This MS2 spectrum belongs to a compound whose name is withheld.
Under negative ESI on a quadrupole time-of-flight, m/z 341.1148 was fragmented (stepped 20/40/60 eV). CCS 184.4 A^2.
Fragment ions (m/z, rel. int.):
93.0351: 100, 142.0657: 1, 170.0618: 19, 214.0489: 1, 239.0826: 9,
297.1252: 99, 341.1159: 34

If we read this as [M-H]-, the neutral should be 341.1148 + 1.0073 = 342.1221 Da.
Formula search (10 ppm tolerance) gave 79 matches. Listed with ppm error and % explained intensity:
C18H18N2O5 +1.5 ppm, 100%
C10H22N4O7S +3.4 ppm, 100%
C13H19ClN6O3 +4.0 ppm, 100%
Tie-break: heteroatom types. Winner C18H18N2O5 (+1.5 ppm, RDBE 11); runner-up C10H22N4O7S needs more element kinds.
How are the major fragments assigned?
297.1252 C17H17N2O3-, loss of carbon dioxide (CO2)
239.0826 C14H11N2O2-, loss of C4H6O3
170.0618 C11H8NO-, loss of C7H9NO4
93.0351 C6H5O-, loss of C12H12N2O4
Verdict: O=C(O)CC1COCCN1C(=O)c1ccc(Oc2ccccc2)nc1 (formula C18H18N2O5).
